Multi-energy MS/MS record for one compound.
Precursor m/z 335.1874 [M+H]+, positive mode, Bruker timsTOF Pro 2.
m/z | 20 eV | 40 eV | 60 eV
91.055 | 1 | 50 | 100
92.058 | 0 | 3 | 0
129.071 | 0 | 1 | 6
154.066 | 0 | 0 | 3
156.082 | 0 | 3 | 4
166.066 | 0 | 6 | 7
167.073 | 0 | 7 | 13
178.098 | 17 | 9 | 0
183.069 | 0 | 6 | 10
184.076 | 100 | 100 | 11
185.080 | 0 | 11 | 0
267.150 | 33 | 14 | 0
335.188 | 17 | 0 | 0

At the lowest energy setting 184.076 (C12H10NO+) is the base peak; at the highest, 91.055 (C7H7+) is.
fragments	267.150 C17H19N2O+, 184.076 C12H10NO+, 183.069 C10H7N4+, 178.098 C9H12N3O+, 167.073 C12H9N+, 91.055 C7H7+
formula	C20H22N4O
smiles	O=C(c1cccn1Cc1ccccc1)N1CCCC1Cn1cccn1
